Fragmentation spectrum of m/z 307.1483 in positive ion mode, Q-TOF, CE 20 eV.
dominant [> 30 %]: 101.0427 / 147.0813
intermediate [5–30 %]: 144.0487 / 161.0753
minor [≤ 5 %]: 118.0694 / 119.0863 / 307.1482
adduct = [M+H]+
formula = C16H22N2O2S
smiles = Cc1cccc2c1OCCC2NC(=O)NCC1CCCS1
name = 1-[(4R)-8-methyl-3,4-dihydro-2H-1-benzopyran-4-yl]-3-[(thiolan-2-yl)methyl]urea
